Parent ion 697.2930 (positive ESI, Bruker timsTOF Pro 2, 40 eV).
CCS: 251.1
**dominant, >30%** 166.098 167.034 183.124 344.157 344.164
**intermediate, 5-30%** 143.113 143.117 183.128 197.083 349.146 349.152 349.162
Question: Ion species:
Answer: [2M+H]+
Question: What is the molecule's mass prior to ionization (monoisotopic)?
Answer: 348.1420
Question: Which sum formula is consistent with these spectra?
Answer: C17H21FN4OS
Question: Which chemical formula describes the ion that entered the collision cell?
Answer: C34H43F2N8O2S2+
Question: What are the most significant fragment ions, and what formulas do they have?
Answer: 183.124 C8H15N4O+; 143.117 C7H15N2O+
Question: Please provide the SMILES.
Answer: Cc1[nH]ncc1CCCNC(=O)NC1CCSc2c(F)cccc21
Question: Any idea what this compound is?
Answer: 1-(8-fluoro-3,4-dihydro-2H-1-benzothiopyran-4-yl)-3-[3-(5-methyl-1H-pyrazol-4-yl)propyl]urea
